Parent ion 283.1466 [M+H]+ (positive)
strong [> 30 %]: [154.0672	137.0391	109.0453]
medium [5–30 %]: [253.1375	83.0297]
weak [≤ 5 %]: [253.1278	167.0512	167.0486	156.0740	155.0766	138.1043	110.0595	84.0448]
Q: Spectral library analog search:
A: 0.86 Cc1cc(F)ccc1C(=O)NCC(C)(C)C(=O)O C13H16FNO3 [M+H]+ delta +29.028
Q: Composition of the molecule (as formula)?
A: C14H19FN2O3
Q: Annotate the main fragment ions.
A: 253.1375 C13H18FN2O2+, 154.0672 C8H9FNO+, 109.0453 C7H6F+, 83.0297 C5H4F+
Q: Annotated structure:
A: CC(C)CNC(=O)NCc1cc(F)cc2c1OCOC2
Q: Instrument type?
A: Bruker timsTOF Pro 2
Q: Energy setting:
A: stepped 20/40/60 eV
Q: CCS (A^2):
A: 238.3
